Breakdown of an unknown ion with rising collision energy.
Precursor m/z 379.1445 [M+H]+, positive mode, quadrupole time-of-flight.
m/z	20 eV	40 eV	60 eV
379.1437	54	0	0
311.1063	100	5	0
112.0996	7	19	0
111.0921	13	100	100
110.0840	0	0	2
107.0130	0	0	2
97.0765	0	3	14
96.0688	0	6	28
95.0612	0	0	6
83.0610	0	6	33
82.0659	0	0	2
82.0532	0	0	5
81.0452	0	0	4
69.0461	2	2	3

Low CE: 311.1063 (C14H19N2O4S+) most intense. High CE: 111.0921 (C6H11N2+) most intense.
fragments	311.1063 C14H19N2O4S+; 112.0996 C6H12N2+; 111.0921 C6H11N2+; 97.0765 C5H9N2+; 96.0688 C5H8N2+; 83.0610 C4H7N2+
formula	C17H22N4O4S
smiles	CCN1CCN(S(=O)(=O)c2cccc3c2OCCO3)CC1c1ncc[nH]1
name	4-(2,3-dihydro-1,4-benzodioxine-5-sulfonyl)-1-ethyl-2-(1H-imidazol-2-yl)piperazine
